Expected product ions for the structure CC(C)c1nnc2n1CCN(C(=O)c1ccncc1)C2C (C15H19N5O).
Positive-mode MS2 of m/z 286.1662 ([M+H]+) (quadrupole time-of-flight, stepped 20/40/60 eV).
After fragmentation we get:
        m/z  norm. int.
=======================
    78.0346           6
   106.0293           8
   122.0718          18
   123.0795          14
   138.1032          42
   149.0718           7
   165.1140           9
   286.1671         100
Collision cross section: 171.7
